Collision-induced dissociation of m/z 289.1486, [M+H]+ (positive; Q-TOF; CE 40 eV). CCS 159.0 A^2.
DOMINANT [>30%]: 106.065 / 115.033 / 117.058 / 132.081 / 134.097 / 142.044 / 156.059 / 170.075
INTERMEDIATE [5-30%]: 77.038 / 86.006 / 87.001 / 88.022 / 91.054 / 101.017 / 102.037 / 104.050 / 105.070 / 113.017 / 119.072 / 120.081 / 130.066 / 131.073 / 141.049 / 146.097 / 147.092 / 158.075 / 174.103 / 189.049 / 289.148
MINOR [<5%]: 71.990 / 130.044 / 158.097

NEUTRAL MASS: 288.1409
PRECURSOR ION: C15H21N4S+
FRAGMENTS: 132.081 C9H10N+; 115.033 C4H7N2S+; 106.065 C7H8N+
FORMULA: C15H20N4S
RDBE: 8
GROUPS: aniline nitrogen; benzene ring
SMILES: CCc1nsc(N2CCCN(c3ccccc3)CC2)n1
